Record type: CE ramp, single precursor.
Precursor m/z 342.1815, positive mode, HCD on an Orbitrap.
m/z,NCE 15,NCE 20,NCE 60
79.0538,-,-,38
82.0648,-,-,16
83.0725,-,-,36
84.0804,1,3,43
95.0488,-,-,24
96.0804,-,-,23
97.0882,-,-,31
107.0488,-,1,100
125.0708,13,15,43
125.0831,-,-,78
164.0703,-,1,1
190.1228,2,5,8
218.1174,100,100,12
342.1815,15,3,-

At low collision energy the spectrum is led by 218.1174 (C13H16NO2+); at high energy, 107.0488 (C7H7O+) takes over.
- Which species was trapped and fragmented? [M+H]+
- Key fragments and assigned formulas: 218.1174 C13H16NO2+, 125.0831 C7H11NO+, 125.0708 C6H9N2O+, 107.0488 C7H7O+, 97.0882 C6H11N+, 96.0804 C6H10N+, 95.0488 C6H7O+, 84.0804 C5H10N+
- What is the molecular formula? C19H23N3O3
- Give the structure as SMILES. Cc1cc(OC2CCCN(C(=O)COc3ccccc3)C2)nc(C)n1
